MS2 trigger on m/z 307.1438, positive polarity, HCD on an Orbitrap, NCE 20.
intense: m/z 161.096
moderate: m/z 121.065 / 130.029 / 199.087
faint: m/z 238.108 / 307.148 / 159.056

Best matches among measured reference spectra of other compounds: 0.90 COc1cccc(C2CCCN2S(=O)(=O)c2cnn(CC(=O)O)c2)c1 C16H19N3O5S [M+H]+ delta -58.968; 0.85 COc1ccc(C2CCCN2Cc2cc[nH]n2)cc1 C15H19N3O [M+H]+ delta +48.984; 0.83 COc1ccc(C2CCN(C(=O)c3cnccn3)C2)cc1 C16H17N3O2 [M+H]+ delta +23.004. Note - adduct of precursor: [M+H-H2O]+. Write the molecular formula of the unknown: C19H20N2O3. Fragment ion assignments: 161.096 C11H13O+, 130.029 C8H4NO+, 121.065 C8H9O+. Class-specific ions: 121.065 = methoxybenzyl. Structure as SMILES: c1cc(OC)ccc1CC(C)(O)CNC(=O)c1cccc(C#N)c1.
